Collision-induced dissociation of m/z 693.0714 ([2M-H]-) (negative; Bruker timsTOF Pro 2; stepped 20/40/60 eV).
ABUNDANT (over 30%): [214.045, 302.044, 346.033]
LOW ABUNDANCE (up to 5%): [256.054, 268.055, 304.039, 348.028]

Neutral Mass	347.0398
Formula	C15H13N3O3S2
Fragments	346.033 C15H12N3O3S2-; 214.045 C11H8N3S-
Smiles	O=C(O)CSCC(=O)Nc1ccc(-c2cn3ccsc3n2)cc1
